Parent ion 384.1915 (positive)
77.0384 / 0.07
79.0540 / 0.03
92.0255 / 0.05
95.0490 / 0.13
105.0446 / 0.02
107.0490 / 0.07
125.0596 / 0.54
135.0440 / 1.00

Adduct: [M+H]+
Formula: C21H25N3O4
Fragments: 135.0440 C8H7O2+; 107.0490 C7H7O+; 95.0490 C6H7O+; 92.0255 C6H4O+; 77.0384 C6H5+
Diagnostic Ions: 135.0440 = methylenedioxybenzyl or methoxybenzoyl; 77.0384 = phenyl
Class: Anilides
Smiles: COC(=O)c1ccc(N2CCN(C)CC2)c(NC(=O)c2cccc(OC)c2)c1
Instrument: Orbitrap ID-X
Collision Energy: NCE 60
